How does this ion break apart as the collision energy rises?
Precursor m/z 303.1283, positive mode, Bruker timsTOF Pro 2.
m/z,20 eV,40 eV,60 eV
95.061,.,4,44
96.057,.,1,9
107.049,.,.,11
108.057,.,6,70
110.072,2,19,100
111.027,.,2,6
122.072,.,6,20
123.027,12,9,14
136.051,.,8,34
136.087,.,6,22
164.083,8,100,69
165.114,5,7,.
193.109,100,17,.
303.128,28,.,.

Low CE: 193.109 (C9H13N4O+) most intense. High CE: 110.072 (C5H8N3+) most intense.
Question: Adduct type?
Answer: [M+H]+
Question: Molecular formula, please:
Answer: C15H18N4OS
Question: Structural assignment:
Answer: Cn1cc(N2CCC(N3CCc4sccc4C3)C2=O)cn1
